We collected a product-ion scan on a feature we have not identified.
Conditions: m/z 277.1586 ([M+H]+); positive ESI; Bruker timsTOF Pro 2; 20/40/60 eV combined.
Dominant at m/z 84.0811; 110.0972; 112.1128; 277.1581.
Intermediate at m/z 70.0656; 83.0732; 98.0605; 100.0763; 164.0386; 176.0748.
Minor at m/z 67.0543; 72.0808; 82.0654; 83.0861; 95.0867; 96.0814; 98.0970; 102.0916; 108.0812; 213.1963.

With [M+H]+ as the ion type, we get M = 277.1586 - 1.0073 = 276.1513.
Mass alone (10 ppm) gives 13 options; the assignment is C12H24N2O3S, error +2.0 ppm, RDBE 2.
The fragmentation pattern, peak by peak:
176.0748 C7H14NO2S+, loss of C5H11NO
112.1128 C7H14N+, loss of C5H11NO3S
110.0972 C7H12N+, loss of C5H13NO3S
100.0763 C5H10NO+, loss of C7H15NO2S
84.0811 C5H10N+, loss of C7H15NO3S
83.0732 C5H9N+, loss of C7H16NO3S
70.0656 C4H8N+, loss of C8H17NO3S
Fragment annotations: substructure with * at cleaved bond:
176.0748 *S(=O)(=O)N1CCCCCCC1
112.1128 *N1CCCCCCC1
110.0972 *N1CCCCCCC1
100.0763 *N1CCOC(C)C1
So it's O=S(=O)(N1CCCCCCC1)N1CCOC(C)C1, which fits C12H24N2O3S.
Similar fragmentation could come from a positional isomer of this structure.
